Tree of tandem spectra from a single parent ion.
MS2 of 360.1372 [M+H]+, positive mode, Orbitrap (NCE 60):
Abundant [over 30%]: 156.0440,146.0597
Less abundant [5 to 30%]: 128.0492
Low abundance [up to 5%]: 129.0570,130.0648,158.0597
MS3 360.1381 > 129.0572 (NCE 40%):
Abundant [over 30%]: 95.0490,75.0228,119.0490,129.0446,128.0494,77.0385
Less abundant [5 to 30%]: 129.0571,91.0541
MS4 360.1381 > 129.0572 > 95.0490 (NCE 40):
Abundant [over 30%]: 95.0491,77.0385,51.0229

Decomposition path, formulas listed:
C18H22N3O3S+ -(C9H15N2O3S)-> C9H7N+
formula: C18H21N3O3S
name: 9-imino-4-(isoquinoline-7-carbonyl)-1-oxa-9lambda6-thia-4-azaspiro[5.5]undecan-9-one
smiles: N=S1(=O)CCC2(CC1)CN(C(=O)c1ccc3ccncc3c1)CCO2
